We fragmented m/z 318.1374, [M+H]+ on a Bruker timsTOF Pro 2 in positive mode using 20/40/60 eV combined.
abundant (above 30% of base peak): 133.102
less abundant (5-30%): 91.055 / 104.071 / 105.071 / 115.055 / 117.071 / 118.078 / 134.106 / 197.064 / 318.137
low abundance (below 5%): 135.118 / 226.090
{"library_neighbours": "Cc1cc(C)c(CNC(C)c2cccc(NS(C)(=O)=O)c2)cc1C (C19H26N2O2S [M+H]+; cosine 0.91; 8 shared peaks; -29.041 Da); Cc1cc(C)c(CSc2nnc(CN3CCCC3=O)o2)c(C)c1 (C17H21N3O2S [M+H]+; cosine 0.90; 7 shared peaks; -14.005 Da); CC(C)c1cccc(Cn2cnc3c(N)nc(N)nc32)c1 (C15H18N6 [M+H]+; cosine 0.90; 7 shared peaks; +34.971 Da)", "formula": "C14H23NO5S", "smiles": "Cc1cc(C)c(C)c(S(=O)(=O)NCC(O)(CO)CO)c1C"}
